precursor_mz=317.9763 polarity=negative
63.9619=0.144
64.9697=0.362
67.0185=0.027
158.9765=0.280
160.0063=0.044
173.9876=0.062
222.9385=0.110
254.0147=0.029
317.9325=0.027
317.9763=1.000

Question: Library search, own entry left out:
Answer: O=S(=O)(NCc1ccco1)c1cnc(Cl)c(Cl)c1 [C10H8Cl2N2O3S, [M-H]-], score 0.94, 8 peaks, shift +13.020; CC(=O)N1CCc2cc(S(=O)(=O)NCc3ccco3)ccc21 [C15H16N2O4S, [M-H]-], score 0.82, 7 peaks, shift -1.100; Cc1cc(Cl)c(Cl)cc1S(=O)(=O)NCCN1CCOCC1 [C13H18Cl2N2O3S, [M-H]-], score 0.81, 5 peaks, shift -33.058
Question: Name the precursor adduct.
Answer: [M-H]-
Question: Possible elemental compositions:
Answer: C12H11Cl2NO3S (-0.3 ppm), C8H9ClF3N3OS2 (+2.5 ppm), C12H3F5NO2P (+4.5 ppm); 36 CHNOPSFCl formulas within 5 ppm
Question: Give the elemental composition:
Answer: C12H11Cl2NO3S
Question: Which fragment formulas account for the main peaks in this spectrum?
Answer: 222.9385 C7H5Cl2O2S-; 64.9697 HO2S-; 63.9619 O2S-
Question: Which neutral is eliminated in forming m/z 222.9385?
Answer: C5H5NO
Question: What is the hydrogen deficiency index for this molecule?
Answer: 7
Question: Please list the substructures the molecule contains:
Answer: sulfonamide, benzene ring, furan, aryl chloride
Question: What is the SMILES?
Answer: Cc1cc(Cl)c(Cl)cc1S(=O)(=O)NCc1ccco1
Question: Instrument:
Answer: Orbitrap ID-X
Question: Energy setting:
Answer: NCE 20/45/60 merged
